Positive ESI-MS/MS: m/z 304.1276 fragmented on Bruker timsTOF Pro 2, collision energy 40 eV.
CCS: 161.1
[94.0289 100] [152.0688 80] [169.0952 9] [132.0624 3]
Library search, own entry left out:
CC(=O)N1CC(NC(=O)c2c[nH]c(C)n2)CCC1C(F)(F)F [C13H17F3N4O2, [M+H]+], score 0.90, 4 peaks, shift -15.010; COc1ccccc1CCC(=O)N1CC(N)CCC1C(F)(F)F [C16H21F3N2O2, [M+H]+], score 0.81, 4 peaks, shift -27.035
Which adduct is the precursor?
[M+H]+
Determine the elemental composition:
C13H16F3N3O2
Give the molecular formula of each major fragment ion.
169.0952 C6H12F3N2+; 152.0688 C6H9F3N+; 94.0289 C5H4NO+
What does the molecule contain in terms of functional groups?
amide, piperidine, trifluoromethyl
Structural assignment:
CC(=O)N1CC(NC(=O)c2ccc[nH]2)CCC1C(F)(F)F
